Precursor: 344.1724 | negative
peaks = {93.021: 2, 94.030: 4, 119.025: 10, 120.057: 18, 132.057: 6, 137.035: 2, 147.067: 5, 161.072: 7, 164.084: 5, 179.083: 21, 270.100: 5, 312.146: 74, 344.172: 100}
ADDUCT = [M-H]-
FORMULA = C17H23N5O3
FRAGMENTS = 312.146 C16H18N5O2-, 179.083 C9H11N2O2-, 120.057 C6H6N3-
NEUTRAL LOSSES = CH4O (methanol) to 312.146
SMILES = COC1CC(c2nc(C)n[nH]2)N(C(=O)c2ccnc(OC(C)C)c2)C1
NAME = 4-[(2S,4R)-4-methoxy-2-(3-methyl-1H-1,2,4-triazol-5-yl)pyrrolidine-1-carbonyl]-2-(propan-2-yloxy)pyridine
INSTRUMENT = Bruker timsTOF Pro 2
COLLISION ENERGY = stepped 20/40/60 eV
CCS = 195.1
